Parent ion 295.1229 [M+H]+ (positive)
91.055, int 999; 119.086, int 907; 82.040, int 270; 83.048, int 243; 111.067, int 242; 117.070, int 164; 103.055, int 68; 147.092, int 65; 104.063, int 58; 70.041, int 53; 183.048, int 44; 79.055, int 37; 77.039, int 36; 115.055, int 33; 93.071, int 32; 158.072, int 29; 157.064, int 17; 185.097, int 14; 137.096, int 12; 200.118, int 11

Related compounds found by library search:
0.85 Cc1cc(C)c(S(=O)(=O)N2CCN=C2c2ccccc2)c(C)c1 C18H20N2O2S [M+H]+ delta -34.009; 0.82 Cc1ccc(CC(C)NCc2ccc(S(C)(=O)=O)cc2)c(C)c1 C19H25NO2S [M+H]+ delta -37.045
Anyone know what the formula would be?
C13H18N4O2S
Hydrogen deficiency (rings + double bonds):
7
Moieties:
sulfonamide, benzene ring
Resolved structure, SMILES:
CC(C)c1cccc(S(=O)(=O)N(C)Cc2nnc[nH]2)c1
Instrument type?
Bruker timsTOF Pro 2
Which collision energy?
40 eV
Collision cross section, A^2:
173.8
